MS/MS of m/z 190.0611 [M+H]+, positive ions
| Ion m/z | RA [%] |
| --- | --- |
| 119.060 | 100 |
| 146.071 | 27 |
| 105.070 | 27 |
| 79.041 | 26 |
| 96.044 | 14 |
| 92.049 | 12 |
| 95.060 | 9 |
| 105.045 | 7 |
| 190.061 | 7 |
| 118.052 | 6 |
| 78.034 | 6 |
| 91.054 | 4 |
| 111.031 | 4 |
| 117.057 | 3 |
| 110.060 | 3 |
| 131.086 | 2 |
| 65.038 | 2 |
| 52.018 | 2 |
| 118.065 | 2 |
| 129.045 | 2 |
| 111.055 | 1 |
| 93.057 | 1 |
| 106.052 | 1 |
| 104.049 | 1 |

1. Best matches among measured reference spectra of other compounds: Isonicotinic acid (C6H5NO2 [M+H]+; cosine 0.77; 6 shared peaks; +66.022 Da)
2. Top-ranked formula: C9H7N3O2
3. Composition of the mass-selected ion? C9H8N3O2+
4. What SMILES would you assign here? O=C(O)c1ccn(-c2ccncc2)n1
5. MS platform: Orbitrap ID-X
6. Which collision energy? NCE 45
